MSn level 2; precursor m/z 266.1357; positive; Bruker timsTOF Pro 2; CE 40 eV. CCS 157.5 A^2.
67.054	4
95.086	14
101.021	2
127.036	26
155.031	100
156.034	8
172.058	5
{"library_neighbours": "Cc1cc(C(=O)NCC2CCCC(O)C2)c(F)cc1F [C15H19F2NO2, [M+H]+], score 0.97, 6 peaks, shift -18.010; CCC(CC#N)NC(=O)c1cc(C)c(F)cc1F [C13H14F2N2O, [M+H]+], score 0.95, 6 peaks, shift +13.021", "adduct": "[M+H-H2O]+", "neutral_mass": "283.1384", "formula": "C15H19F2NO2", "fragments": "155.031 C8H5F2O+; 127.036 C7H5F2+; 95.086 C7H11+", "smiles": "Cc1cc(C(=O)NC2CCCC2(C)CO)c(F)cc1F"}
